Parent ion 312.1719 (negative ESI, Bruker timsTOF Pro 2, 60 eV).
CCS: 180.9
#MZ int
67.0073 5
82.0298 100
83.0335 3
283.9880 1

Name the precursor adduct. [M-H]-
Formula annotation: C18H23N3O2
Report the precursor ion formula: C18H22N3O2-
Give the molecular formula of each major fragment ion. 82.0298 C4H4NO-; 67.0073 C3HNO-
Annotation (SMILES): Cc1cc(CNC(=O)C(c2cccnc2)C2CCCCC2)no1
